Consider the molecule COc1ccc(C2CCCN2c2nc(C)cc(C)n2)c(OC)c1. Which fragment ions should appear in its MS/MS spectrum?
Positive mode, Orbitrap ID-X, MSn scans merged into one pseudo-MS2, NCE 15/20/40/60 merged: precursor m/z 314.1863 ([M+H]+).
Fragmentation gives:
42.0339=38 = C2H4N+
66.0338=70 = C4H4N+
67.0290=169
82.0651=50
96.0443=36
97.0396=41
107.0603=49 = C6H7N2+
125.0708=123
160.0869=178 = C9H10N3+
161.0947=352 = C9H11N3+
174.1026=54 = C10H12N3+
176.1182=999 = C10H14N3+
